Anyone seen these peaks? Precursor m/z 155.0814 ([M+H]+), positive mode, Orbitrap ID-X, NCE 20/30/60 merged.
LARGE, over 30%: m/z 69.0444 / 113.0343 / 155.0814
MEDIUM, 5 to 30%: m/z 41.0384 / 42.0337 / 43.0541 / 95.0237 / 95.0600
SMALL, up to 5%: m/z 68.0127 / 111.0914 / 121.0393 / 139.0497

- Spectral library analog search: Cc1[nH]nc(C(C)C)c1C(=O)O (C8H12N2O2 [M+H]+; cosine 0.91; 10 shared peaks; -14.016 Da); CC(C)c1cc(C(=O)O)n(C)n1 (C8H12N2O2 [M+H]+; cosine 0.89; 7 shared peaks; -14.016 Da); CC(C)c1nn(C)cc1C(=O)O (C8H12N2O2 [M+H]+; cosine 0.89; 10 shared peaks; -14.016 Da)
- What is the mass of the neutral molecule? 154.0742
- what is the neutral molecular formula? C7H10N2O2
- Major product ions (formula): 113.0343 C4H5N2O2+; 95.0237 C4H3N2O+; 69.0444 C3H5N2+; 43.0541 C3H7+; 41.0384 C3H5+
- Give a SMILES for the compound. CC(C)c1[nH]ncc1C(=O)O
- Which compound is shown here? 3-Isopropylpyrazole-4-carboxylic acid
